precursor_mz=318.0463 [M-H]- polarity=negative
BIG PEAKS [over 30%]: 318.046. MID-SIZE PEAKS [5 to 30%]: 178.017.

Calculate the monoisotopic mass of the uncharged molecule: 319.0546
Which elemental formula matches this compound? C15H14ClN3OS
What's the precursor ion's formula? C15H13ClN3OS-
Major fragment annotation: 178.017 C8H5ClN3-
Translate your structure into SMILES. OC(CCNc1ncnc2ccc(Cl)cc12)c1ccsc1
Instrument: Orbitrap ID-X
Which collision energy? NCE 20%
